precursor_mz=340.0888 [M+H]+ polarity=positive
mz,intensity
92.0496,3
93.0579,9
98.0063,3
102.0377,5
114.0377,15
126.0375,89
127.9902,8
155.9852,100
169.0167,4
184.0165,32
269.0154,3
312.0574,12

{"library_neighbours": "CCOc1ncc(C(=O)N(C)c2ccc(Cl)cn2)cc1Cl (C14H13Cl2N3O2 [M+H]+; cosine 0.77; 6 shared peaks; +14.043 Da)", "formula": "C15H18ClN3O2S", "fragments": "184.0165 C8H7ClNO2+; 155.9852 C6H3ClNO2+; 126.0375 C6H8NS+", "groups": "amide; pyridine; thiazole; aryl chloride", "smiles": "CCOc1ncc(C(=O)N(C)Cc2cnc(CC)s2)cc1Cl", "name": "5-chloro-6-ethoxy-N-[(2-ethyl-1,3-thiazol-5-yl)methyl]-N-methylpyridine-3-carboxamide", "instrument": "Bruker timsTOF Pro 2", "collision_energy": "40 eV", "ccs": "186.8"}
